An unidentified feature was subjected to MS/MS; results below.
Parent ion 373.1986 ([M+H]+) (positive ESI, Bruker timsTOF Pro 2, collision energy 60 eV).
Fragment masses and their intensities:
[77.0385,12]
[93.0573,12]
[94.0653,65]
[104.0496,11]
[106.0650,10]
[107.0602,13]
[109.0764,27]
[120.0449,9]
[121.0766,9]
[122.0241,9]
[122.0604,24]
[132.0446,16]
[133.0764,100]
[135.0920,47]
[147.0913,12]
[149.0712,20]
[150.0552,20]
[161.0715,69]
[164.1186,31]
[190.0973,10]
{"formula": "C18H24N6O3", "smiles": "CCc1nnc(CNC(=O)C2CC(=O)N(C3CC3)C2c2cnn(C)c2C)o1"}
